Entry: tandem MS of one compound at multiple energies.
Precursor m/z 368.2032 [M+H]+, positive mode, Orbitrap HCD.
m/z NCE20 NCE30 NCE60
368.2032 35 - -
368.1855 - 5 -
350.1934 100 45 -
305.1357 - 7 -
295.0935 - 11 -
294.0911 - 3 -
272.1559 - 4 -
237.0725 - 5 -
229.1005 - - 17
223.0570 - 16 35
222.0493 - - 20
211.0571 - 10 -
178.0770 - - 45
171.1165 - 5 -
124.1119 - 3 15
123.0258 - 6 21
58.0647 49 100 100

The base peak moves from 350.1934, C23H28NS+, at the lowest energy to 58.0647, C3H8N+, at the highest.
Fragments: 350.1934 C23H28NS+, 229.1005 C18H13+, 223.0570 C15H11S+, 222.0493 C15H10S+, 211.0571 C14H11S+, 178.0770 C14H10+, 124.1119 C8H14N+, 123.0258 C7H7S+
Formula: C23H29NOS
Smiles: CN(C)CC1CCCCC1C1(O)c2ccccc2CSc2ccccc21
Name: 11-)2-)(dimethylamino)methyl(cyclohexyl(-6H-benzo)c()1(benzothiepin-11-ol
